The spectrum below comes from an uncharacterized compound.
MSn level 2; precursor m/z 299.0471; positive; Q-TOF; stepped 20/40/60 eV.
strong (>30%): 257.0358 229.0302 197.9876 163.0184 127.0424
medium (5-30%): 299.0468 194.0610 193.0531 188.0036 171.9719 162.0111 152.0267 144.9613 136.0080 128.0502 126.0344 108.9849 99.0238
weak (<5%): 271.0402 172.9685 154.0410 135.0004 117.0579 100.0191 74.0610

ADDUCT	[M+H]+
NEUTRAL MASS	298.0388
NEUTRAL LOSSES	C2H2O (ketene) to 257.0358
FORMULA	C12H12Cl2N4O
GROUPS	amide; benzene ring; aryl chloride
SMILES	CC(=O)N(C)Cc1cn(-c2cccc(Cl)c2Cl)nn1
